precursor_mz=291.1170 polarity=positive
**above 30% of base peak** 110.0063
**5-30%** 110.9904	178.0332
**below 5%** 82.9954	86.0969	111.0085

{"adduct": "[M+H]+", "neutral_mass": "290.1089", "candidate_formulas": "C12H16F6O (-2.8 ppm), C15H18N2O2S (+2.8 ppm), C9H20F2N2O4S (-5.0 ppm), C9H21Cl2FN4O (+7.2 ppm), C7H17ClF2N6O2 (+9.5 ppm); 38 CHNOPSFCl formulas within 10 ppm", "formula": "C15H18N2O2S", "rdbe": "8", "smiles": "CCN(C(=O)Cc1nc(-c2ccsc2)oc1C)C1CC1", "instrument": "Bruker timsTOF Pro 2", "collision_energy": "60 eV", "ccs": "168.6"}
